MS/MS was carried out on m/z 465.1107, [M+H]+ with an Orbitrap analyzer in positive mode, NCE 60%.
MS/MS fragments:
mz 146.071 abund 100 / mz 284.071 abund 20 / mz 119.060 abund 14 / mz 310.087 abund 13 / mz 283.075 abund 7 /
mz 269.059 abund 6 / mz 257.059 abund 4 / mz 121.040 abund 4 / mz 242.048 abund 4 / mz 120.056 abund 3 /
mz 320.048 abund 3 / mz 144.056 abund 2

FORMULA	C22H18Cl2N8
SMILES	Cc1cnc(-c2cnc(NCCNc3ccc(C#N)cn3)nc2-c2ccc(Cl)cc2Cl)[nH]1
